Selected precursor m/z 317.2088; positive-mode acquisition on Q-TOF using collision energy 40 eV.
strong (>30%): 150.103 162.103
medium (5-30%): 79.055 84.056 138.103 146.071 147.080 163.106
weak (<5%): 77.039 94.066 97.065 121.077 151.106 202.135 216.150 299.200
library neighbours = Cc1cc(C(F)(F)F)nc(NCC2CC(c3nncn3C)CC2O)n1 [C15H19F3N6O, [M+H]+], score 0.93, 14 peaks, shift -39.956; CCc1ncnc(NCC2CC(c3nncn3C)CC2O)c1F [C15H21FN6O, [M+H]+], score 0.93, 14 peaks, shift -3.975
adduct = [M+H]+
formula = C16H24N6O
fragments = 299.200 C16H23N6+, 162.103 C9H12N3+, 150.103 C8H12N3+, 146.071 C8H8N3+, 138.103 C7H12N3+, 94.066 C6H8N+, 84.056 C3H6N3+, 79.055 C6H7+
smiles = CCc1cc(C)nc(NCC2CC(c3nncn3C)CC2O)n1
